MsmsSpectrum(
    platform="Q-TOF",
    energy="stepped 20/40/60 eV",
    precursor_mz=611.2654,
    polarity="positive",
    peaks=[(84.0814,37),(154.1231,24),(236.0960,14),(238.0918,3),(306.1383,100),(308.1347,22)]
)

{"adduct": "[2M+H]+", "formula": "C16H20ClN3O", "fragments": "154.1231 C9H16NO+; 84.0814 C5H10N+", "smiles": "CCCC(=O)N1CCC(Nc2cccc(Cl)c2C#N)CC1"}
